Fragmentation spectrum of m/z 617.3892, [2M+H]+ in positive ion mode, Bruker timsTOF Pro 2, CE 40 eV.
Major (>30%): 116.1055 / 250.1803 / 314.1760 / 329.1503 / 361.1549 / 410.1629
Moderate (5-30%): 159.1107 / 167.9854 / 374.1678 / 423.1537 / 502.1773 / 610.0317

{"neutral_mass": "308.1900", "formula": "C17H25FN2O2", "name": "1-[2-(3-fluorophenyl)-2-methylpropyl]-3-(2-methyloxan-4-yl)urea", "smiles": "CC1CC(NC(=O)NCC(C)(C)c2cccc(F)c2)CCO1"}
